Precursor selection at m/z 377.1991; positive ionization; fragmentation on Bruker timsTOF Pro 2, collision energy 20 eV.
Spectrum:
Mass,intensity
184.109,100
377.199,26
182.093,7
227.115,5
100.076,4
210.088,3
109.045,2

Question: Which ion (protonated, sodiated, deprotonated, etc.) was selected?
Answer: [M+H]+
Question: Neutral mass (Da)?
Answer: 376.1911
Question: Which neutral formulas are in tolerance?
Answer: C19H25FN4O3 (+2.0 ppm), C11H24N10O5 (-3.4 ppm), C15H31ClF2N2O4 (-5.9 ppm), C22H32OS2 (+6.3 ppm); 67 CHNOPSFCl formulas within 10 ppm
Question: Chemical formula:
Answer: C19H25FN4O3
Question: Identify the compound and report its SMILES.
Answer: CCC(Cc1ccc(F)cc1)NC(=O)N1CC(C)OC(c2nnc(C)o2)C1
